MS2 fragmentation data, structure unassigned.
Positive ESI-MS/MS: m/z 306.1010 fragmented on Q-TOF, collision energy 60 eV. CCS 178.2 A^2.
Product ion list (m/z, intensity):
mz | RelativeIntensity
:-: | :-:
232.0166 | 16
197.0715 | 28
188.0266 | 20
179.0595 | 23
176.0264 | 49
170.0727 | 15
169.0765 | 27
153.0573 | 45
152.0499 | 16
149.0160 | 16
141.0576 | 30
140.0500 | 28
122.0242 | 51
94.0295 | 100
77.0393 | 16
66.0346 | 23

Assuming [M+H]+, what neutral mass results? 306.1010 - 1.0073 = 305.0937 Da.
Accurate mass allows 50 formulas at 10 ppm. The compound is C15H16ClN3O2 (+2.0 ppm, 9 rings plus double bonds).
How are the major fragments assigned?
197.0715 C12H9N2O+, loss of C3H8ClNO
169.0765 C11H9N2+, loss of C4H8ClNO2
122.0242 C6H4NO2+, loss of C9H13ClN2
94.0295 C5H4NO+, loss of C10H13ClN2O
66.0346 C4H4N+, loss of C11H13ClN2O2
Parts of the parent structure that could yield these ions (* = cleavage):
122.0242 *C(=O)c1cc[nH]c(=O)c1
94.0295 *c1cc[nH]c(=O)c1
Here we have N-{4-chloro-3-[(dimethylamino)methyl]phenyl}-2-oxo-1,2-dihydropyridine-4-carboxamide, C15H16ClN3O2, whose SMILES is CN(C)Cc1cc(NC(=O)c2cc[nH]c(=O)c2)ccc1Cl.
